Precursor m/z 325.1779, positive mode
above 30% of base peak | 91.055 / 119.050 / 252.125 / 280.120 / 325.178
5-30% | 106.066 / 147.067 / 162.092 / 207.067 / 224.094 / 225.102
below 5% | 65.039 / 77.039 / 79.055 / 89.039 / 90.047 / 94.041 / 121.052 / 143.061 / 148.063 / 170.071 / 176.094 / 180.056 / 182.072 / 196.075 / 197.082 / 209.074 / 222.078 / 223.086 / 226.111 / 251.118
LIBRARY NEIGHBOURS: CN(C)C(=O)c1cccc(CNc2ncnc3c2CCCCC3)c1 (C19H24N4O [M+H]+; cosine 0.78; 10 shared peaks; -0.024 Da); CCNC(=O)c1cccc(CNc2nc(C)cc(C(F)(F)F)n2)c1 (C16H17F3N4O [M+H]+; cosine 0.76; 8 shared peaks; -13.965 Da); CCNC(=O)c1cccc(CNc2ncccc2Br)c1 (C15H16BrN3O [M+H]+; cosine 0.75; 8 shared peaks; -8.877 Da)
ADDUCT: [M+H]+
NEUTRAL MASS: 324.1699
CANDIDATE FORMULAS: C15H29ClO5 (+0.8 ppm), C17H20N6O (+2.4 ppm), C11H25ClN6O3 (+9.1 ppm); 35 CHNOPSFCl formulas within 10 ppm
FORMULA: C17H20N6O
NEUTRAL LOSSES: C2H7N (dimethylamine or ethylamine) to 280.120
SMILES: CCn1cnc2c(NCc3cccc(C(=O)N(C)C)c3)ncnc21
INSTRUMENT: Bruker timsTOF Pro 2
COLLISION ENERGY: 20/40/60 eV combined
CCS: 178.2
